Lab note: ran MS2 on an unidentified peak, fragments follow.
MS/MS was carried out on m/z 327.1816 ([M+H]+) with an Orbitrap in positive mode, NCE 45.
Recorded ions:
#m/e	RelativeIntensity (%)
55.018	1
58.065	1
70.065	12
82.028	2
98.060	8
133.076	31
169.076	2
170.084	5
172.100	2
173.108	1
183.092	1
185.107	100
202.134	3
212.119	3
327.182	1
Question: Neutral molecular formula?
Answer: C18H22N4O2
Question: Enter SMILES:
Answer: Cn1c(C2CCCN2C(=O)C2CCCC(=O)N2)nc2ccccc21
